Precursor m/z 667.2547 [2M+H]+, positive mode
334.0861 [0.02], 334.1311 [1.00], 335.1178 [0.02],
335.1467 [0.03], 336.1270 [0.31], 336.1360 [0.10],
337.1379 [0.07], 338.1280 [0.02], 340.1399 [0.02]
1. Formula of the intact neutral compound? C17H20ClN3O2
2. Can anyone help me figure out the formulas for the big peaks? 334.1311 C17H21ClN3O2+
3. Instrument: Bruker timsTOF Pro 2
4. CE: 20 eV
5. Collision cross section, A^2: 271.1
